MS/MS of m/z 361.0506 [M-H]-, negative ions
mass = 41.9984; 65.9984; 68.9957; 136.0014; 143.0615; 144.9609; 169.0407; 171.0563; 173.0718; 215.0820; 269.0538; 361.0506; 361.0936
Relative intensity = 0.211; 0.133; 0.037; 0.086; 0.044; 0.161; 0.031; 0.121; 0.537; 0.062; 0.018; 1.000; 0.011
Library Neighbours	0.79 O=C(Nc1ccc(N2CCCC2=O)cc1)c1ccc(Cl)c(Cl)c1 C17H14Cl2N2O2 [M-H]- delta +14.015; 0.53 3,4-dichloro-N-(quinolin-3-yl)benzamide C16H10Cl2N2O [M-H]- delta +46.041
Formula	C18H16Cl2N2O2
Fragments	173.0718 C10H9N2O-, 144.9609 C6H3Cl2-, 41.9984 CNO-
Diagnostic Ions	41.9984 = cyanate
Smiles	CC(=O)N1CCCc2ccc(NC(=O)c3ccc(Cl)cc3Cl)cc21
Instrument	Orbitrap ID-X, MSn scans merged into one pseudo-MS2
Collision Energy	stepped or merged NCE 20/30/40/45/60
